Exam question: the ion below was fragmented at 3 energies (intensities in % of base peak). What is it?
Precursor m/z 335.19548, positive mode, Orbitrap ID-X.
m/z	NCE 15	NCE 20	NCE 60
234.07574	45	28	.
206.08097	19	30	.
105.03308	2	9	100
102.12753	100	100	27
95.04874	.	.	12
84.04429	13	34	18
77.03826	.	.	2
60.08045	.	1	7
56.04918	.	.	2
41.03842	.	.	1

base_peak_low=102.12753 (C6H16N+); base_peak_high=105.03308 (C7H5O+)
Name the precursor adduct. [M+H]+
Product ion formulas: 234.07574 C12H12NO4+, 206.08097 C11H12NO3+, 105.03308 C7H5O+, 102.12753 C6H16N+, 95.04874 C6H7O+, 84.04429 C4H6NO+
Molecular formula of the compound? C18H26N2O4
Structure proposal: CCCN(CCC)C(=O)C(CCC(=O)O)NC(=O)c1ccccc1
Chemical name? proglumide
